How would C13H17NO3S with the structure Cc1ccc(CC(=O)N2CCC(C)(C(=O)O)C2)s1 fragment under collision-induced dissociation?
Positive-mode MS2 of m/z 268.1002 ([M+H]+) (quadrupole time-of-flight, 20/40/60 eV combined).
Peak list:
- ABUNDANT: 84.081 [C5H10N+]; 111.027 [C6H7S+]; 130.087 [C6H12NO2+]; 268.100 [C13H18NO3S+]
- LESS ABUNDANT: 77.039 [C6H5+]; 78.047 [C6H6+]; 112.076 [C6H10NO+]; 222.095 [C12H16NOS+]
- LOW ABUNDANCE: 82.066 [C5H8N+]; 128.072 [C6H10NO2+]; 156.066 [C7H10NO3+]
CCS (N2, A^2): 159.8
